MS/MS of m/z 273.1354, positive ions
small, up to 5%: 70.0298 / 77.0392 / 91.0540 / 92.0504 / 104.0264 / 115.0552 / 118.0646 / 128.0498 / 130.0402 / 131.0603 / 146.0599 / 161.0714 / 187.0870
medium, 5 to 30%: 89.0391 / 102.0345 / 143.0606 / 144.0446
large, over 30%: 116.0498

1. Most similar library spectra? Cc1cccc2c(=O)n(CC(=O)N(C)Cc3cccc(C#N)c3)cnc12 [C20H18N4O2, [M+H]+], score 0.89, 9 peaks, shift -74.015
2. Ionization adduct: [M+H]+
3. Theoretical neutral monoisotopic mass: 272.1273
4. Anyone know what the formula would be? C14H16N4O2
5. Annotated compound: (3R)-3-methyl-4-[2-(1H-1,2,3-triazol-1-yl)benzoyl]morpholine
6. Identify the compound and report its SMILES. CC1COCCN1C(=O)c1ccccc1-n1ccnn1
7. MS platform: Bruker timsTOF Pro 2
8. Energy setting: 40 eV
9. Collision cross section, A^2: 229.3
